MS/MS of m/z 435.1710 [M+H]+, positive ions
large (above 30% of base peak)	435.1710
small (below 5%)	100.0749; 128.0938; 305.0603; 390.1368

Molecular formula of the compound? C23H25F3N2OS. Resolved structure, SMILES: OCCN1CCN(CCC=C2c3ccccc3Sc3ccc(C(F)(F)F)cc32)CC1. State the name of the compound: Flupenthixol. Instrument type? Orbitrap ID-X. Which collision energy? NCE 20%.
